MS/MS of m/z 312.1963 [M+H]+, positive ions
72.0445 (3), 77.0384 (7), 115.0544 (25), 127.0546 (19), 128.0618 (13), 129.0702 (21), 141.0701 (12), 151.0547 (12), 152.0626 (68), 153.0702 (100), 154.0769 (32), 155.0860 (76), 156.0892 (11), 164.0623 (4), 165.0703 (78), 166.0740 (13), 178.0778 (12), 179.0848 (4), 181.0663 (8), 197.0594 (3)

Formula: C20H25NO2
Fragments: 181.0663 C13H9O+; 178.0778 C14H10+; 165.0703 C13H9+; 155.0860 C12H11+; 153.0702 C12H9+; 152.0626 C12H8+; 151.0547 C12H7+; 141.0701 C11H9+
Rdbe: 9
Groups: amide; benzene ring
Smiles: CCC(C)(C)NC(=O)CCOc1ccccc1-c1ccccc1
Name: 3-{[1,1'-biphenyl]-2-yloxy}-N-(2-methylbutan-2-yl)propanamide
Instrument: Bruker timsTOF Pro 2
Collision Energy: 60 eV
Ccs: 176.4
